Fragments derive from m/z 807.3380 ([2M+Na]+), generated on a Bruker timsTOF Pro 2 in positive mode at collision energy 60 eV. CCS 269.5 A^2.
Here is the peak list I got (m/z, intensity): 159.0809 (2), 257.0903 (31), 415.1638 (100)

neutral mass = 392.1736
formula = C23H24N2O4
fragments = 415.1638 C23H24N2NaO4+; 257.0903 C12H14N2NaO3+
name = N-[(1S)-1-(3-methyl-1-benzofuran-2-yl)ethyl]-2-[3-(2-oxopyrrolidin-1-yl)phenoxy]acetamide
smiles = Cc1c(C(C)NC(=O)COc2cccc(N3CCCC3=O)c2)oc2ccccc12
